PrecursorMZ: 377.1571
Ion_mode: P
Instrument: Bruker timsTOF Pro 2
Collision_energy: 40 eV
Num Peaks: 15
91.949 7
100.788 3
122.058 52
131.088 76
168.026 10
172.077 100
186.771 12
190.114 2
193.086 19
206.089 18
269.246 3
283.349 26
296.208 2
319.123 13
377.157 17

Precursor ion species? [M+Na]+
Formula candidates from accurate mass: C14H31ClN4S2 (0.0 ppm), C16H26ClF3N2O (-2.0 ppm), C19H22N4O3 (-3.7 ppm); 50 CHNOPSFCl formulas within 10 ppm
Top-ranked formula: C19H22N4O3
Structural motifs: amide, methoxy, benzene ring, indole, pyrrolidine
Deduced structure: COC1CC(c2nnc(C)o2)N(C(=O)c2cc3c(C)cc(C)cc3[nH]2)C1
